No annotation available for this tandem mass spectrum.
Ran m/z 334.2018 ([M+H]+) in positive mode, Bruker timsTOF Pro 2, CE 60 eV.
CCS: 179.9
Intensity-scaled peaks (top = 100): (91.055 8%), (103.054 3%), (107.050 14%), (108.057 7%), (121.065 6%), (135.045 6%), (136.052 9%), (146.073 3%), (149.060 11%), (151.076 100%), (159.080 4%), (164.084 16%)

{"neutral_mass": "333.1940", "precursor_ion": "C19H28NO4+", "formula": "C19H27NO4", "rdbe": "7", "smiles": "C1CCC(C(=O)N2CCC(O)CC2)(c2ccc(OC)c(OC)c2)C1", "name": "1-[1-(3,4-dimethoxyphenyl)cyclopentanecarbonyl]piperidin-4-ol"}
